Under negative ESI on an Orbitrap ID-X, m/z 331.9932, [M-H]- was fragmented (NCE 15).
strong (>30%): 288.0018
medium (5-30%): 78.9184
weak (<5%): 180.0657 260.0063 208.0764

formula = C15H12BrNO3
fragments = 288.0018 C14H11BrNO-, 78.9184 Br-
neutral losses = CO2 (carbon dioxide) to 288.0018
diagnostic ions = 78.9184 = bromide
class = Benzophenones
smiles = Nc1c(CC(=O)O)cccc1C(=O)c1ccc(Br)cc1
name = Bromfenac
